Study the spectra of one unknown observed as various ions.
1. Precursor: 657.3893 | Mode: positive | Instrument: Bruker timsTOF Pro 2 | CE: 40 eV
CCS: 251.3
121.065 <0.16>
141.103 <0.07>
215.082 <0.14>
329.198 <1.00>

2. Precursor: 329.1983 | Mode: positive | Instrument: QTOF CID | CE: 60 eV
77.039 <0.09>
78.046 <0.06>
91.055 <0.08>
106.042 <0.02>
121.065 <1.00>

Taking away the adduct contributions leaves 328.1910 from 657.3893 as [2M+H]+, 328.1910 from 329.1983 as [M+H]+.
Formula: C18H24N4O2
Fragments: from the [2M+H]+ precursor, 329.198 C18H25N4O2+, 215.082 C12H11N2O2+, 141.103 C7H13N2O+, 121.065 C8H9O+
Smiles: CNCC1CCN(C(=O)c2cnn(Cc3ccc(OC)cc3)c2)C1
